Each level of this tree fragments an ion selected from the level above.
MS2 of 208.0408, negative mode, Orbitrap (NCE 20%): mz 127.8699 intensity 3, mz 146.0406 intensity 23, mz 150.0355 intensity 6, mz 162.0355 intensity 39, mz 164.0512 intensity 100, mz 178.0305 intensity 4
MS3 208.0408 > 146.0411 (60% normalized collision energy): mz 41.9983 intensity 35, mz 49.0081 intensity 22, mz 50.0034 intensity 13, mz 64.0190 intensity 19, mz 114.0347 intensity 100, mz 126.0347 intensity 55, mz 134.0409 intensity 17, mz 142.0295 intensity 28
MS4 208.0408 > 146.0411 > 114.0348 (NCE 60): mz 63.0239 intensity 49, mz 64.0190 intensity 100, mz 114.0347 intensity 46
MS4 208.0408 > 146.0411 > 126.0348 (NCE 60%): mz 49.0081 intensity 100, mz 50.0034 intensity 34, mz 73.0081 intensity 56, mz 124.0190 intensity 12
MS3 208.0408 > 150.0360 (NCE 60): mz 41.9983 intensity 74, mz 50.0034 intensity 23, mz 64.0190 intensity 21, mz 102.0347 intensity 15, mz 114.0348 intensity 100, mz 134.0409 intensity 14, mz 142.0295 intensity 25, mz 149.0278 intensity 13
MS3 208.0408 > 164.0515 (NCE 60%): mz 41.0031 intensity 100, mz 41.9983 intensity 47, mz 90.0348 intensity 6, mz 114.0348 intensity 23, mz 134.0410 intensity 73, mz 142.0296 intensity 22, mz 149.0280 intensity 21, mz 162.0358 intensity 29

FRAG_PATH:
C10H7FNO3- -(CH2O3)-> C9H5FN- -(CHF)-> C8H4N-
C10H7FNO3- -(CH2O3)-> C9H5FN- -(FH)-> C9H4N-
C10H7FNO3- -(C2H2O2)-> C8H5FNO-
C10H7FNO3- -(CO2)-> C9H7FNO-
Question: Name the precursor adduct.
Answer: [M-H]-
Question: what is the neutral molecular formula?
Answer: C10H8FNO3
Question: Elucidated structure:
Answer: O=C1CC(C(=O)O)c2ccc(F)cc2N1
